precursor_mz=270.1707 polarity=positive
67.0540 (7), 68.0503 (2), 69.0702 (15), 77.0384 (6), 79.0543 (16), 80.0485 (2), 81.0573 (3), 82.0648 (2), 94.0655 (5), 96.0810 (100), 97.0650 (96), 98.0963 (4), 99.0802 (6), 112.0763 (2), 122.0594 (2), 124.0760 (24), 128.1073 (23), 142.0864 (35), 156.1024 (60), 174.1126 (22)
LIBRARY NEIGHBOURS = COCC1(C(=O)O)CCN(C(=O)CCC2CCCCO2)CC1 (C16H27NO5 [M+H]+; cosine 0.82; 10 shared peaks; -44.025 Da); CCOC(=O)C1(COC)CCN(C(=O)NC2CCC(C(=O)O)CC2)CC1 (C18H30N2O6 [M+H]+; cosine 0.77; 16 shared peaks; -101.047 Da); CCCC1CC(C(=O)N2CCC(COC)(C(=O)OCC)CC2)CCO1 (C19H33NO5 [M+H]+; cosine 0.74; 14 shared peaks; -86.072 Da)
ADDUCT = [M+H]+
FORMULA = C14H23NO4
PRECURSOR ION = C14H24NO4+
SMILES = COCC1(C(=O)O)CCN(C(=O)C2CC2(C)C)CC1
NAME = 1-(2,2-dimethylcyclopropanecarbonyl)-4-(methoxymethyl)piperidine-4-carboxylic acid
INSTRUMENT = Bruker timsTOF Pro 2
COLLISION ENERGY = 40 eV
CCS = 161.1
